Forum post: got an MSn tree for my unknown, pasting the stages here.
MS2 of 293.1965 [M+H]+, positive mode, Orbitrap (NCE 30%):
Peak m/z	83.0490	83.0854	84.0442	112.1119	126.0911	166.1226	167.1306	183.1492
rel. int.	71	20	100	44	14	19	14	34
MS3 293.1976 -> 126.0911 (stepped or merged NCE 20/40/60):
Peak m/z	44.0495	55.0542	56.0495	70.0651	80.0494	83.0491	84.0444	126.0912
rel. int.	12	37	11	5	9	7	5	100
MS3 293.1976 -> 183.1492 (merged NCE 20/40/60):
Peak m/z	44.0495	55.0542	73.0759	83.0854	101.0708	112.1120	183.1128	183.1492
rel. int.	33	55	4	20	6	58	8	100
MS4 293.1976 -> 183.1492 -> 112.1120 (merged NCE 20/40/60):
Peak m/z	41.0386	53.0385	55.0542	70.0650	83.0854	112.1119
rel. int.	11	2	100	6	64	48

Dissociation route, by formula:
C15H25N4O2+ -(C8H13N3O)-> C7H12NO+
What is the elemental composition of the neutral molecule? C15H24N4O2. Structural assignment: O=C1C(n2cc(CCCO)nn2)CCN1C1CCCCC1.
